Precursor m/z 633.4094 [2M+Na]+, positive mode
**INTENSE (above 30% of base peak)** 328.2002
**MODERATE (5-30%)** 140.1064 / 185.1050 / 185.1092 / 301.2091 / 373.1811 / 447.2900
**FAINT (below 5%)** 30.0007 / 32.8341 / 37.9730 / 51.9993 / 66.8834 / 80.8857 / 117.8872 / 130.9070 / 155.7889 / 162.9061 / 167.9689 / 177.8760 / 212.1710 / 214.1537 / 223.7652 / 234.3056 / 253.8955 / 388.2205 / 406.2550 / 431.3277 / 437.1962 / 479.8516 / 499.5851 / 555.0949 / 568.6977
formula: C17H27N3O2
precursor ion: C34H54N6NaO4+
name: 3-(1-hydroxyhexan-3-yl)-1-(2-methyl-1,2,3,4-tetrahydroisoquinolin-4-yl)urea
smiles: CCCC(CCO)NC(=O)NC1CN(C)Cc2ccccc21
instrument: Bruker timsTOF Pro 2
collision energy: 40 eV
ccs: 249.8
